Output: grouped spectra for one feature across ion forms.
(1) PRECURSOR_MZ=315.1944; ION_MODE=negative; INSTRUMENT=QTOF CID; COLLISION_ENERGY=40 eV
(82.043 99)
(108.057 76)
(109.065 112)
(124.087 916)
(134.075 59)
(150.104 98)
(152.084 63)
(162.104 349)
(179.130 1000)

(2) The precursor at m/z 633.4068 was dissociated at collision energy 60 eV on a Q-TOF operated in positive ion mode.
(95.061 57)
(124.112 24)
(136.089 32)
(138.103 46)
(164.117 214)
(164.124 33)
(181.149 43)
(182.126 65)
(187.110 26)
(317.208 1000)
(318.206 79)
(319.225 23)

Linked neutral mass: 316.2017 from 315.1944 as [M-H]-; 316.1998 from 633.4068 as [2M+H]+
- Identify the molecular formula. C16H24N6O
- Label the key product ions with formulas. from the [2M+H]+ precursor, 317.208 C16H25N6O+; 164.117 C9H14N3+; 138.103 C7H12N3+; 136.089 C7H10N3+; 95.061 C5H7N2+
- SMILES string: CC(C)c1nnc2n1CC(NC(=O)CCc1cnn(C)c1)CC2
